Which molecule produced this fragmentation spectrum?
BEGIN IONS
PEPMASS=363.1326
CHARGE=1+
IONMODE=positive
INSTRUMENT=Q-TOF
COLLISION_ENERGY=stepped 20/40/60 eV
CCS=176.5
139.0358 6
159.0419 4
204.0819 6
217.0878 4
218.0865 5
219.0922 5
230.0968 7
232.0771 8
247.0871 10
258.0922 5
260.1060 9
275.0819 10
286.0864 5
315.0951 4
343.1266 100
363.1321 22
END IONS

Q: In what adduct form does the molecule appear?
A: [M+H]+
Q: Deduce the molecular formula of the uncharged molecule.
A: C19H17F3N2O2
Q: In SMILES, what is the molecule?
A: NC(=O)c1cccc2c1CCCN2C(=O)Cc1ccccc1C(F)(F)F
